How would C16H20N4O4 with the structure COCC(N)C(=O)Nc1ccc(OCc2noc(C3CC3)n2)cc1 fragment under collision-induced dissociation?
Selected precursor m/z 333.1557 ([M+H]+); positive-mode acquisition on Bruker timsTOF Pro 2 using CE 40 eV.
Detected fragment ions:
232.1091 <28> <C12H14N3O2+>; 164.0825 <41> <C8H10N3O+>; 147.0559 <18> <C8H7N2O+>; 136.0870 <4>; 134.0719 <4>; 123.0561 <9> <C6H7N2O+>; 122.0611 <6> <C7H8NO+>; 119.0609 <7> <C7H7N2+>; 109.0526 <7>; 95.0611 <5> <C5H7N2+>;
94.0661 <6> <C6H8N+>; 74.0610 <100> <C3H8NO+>
